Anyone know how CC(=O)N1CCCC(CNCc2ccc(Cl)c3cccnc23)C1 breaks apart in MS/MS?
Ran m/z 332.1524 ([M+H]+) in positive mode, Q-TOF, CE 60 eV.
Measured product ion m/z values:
114.0469 5
140.0506 6 C10H6N+
141.0581 100 C10H7N+
150.0112 2
176.0269 71 C10H7ClN+
